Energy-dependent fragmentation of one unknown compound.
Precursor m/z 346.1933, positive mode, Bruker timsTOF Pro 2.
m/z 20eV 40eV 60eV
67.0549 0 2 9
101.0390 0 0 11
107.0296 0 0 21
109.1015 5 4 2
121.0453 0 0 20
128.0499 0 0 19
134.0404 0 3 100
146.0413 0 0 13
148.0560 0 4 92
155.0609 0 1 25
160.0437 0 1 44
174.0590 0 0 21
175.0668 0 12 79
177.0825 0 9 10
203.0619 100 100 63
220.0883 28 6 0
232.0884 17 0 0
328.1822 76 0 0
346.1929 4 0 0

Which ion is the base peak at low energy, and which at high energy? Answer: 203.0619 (C11H8FN2O+) and 134.0404 (C8H5FN+), respectively.
Ion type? [M+H]+
Exercise: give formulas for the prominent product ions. 328.1822 C19H23FN3O+; 232.0884 C12H11FN3O+; 220.0883 C11H11FN3O+; 203.0619 C11H8FN2O+; 177.0825 C10H10FN2+; 175.0668 C10H8FN2+; 174.0590 C10H7FN2+; 160.0437 C9H5FN2+
Composition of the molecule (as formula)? C19H24FN3O2
Report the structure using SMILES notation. Cn1cc(-c2ccc(F)c(C(=O)NCCC3CCCCC3O)c2)cn1
